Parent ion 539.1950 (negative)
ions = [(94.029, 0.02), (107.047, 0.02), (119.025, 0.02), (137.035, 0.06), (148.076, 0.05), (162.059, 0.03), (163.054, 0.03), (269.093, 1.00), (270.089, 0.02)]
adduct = [2M-H]-
neutral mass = 270.1004
formula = C15H14N2O3
precursor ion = C30H27N4O6-
fragments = 269.093 C15H13N2O3-, 148.076 C9H10NO-, 137.035 C6H5N2O2-
smiles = O=C(NC1COc2ccccc2C1)c1ccc(O)nc1
instrument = Bruker timsTOF Pro 2
collision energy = 20/40/60 eV combined
ccs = 257.7
